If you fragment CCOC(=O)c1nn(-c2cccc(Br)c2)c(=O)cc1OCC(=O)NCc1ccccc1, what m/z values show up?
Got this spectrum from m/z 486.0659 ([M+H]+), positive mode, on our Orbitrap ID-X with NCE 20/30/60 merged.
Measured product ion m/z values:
91.0539,100% = C7H7+ / 338.9974,39% = C13H12BrN2O4+ / 310.9662,20% = C11H8BrN2O4+ / 486.0651,17% = C22H21BrN3O5+ / 264.9606,13% = C10H6BrN2O2+ / 282.9714,8% = C10H8BrN2O3+ / 107.0487,7% / 186.0422,5% / 148.0753,5% = C9H10NO+ / 440.0238,4% = C20H15BrN3O4+ / 196.9707,4% / 65.0383,3% / 79.0538,3% = C6H7+ / 54.0335,3% = C3H4N+ / 169.9597,3% / 181.9595,3% / 209.9547,2%
